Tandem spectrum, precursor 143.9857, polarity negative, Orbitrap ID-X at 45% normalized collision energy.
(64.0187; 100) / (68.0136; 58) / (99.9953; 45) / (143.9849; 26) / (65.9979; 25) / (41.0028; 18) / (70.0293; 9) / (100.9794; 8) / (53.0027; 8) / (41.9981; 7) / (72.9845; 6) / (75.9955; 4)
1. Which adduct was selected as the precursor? [M-H]-
2. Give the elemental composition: C5H4ClNO2
3. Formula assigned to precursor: C5H3ClNO2-
4. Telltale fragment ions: 41.9981 = cyanate
5. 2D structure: O=c1cc(O)c(Cl)c[nH]1
6. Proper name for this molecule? Gimeracil
